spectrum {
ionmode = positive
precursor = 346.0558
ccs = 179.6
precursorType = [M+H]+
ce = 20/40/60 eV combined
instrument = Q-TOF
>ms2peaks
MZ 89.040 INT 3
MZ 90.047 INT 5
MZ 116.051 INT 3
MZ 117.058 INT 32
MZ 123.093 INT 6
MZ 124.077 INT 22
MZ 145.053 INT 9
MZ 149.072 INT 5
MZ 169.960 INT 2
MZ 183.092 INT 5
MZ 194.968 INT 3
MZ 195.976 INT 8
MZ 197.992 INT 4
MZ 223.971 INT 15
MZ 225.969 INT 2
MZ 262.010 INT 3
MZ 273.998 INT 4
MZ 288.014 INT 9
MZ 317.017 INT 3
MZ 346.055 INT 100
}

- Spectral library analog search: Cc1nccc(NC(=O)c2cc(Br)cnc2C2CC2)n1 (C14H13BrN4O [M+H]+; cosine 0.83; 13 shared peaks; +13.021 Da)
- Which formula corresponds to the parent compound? C16H16BrN3O
- Identify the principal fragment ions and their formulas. 288.014 C13H11BrN3+; 223.971 C9H7BrNO+; 195.976 C8H7BrN+; 149.072 C8H9N2O+; 145.053 C9H7NO+; 123.093 C7H11N2+; 117.058 C8H7N+; 90.047 C7H6+
- Assigned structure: Cc1cc(NC(=O)c2cc(Br)cnc2C2CC2)cc(C)n1
- Name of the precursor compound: 5-bromo-2-cyclopropyl-N-(2,6-dimethylpyridin-4-yl)pyridine-3-carboxamide
